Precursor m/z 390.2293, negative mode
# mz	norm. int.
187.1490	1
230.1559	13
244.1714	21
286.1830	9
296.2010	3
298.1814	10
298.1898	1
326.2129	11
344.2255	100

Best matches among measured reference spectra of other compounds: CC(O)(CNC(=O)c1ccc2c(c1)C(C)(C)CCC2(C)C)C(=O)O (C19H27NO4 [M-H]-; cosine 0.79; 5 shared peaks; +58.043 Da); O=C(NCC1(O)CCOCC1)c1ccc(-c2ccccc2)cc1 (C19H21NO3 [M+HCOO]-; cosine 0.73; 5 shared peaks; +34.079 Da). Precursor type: [M+HCOO]-. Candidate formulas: C18H32FNO4 (-1.3 ppm), C21H31NO3 (+2.0 ppm), C19H33F2NS (+2.7 ppm), C14H28FN7O2 (+6.5 ppm), C19H30F3NO (+9.1 ppm); 14 CHNOPSFCl formulas within 10 ppm. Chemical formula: C21H31NO3. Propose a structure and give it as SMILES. CC1(C)CCC(C)(C)c2cc(C(=O)NCC3(O)CCOCC3)ccc21. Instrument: Bruker timsTOF Pro 2. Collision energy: 40 eV. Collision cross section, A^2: 202.1.
